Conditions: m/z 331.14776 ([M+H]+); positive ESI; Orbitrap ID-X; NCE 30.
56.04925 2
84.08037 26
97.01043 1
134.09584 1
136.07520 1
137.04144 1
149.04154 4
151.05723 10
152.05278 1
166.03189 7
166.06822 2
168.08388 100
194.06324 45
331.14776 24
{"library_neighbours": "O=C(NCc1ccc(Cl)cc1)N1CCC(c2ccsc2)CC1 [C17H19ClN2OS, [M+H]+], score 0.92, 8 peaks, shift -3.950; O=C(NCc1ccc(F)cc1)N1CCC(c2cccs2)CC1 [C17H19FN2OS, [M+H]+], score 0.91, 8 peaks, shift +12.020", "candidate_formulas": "C13H25F2O5P (-0.9 ppm), C18H22N2O2S (+0.9 ppm), C15H26ClF3S (+2.7 ppm); 30 CHNOPSFCl formulas within 5 ppm", "formula": "C18H22N2O2S", "fragments": "194.06324 C10H12NOS+; 168.08388 C9H14NS+; 166.03189 C8H8NOS+; 151.05723 C9H11S+; 84.08037 C5H10N+", "smiles": "CCOc1ccc(NC(=O)N2CCC(c3cccs3)CC2)cc1"}
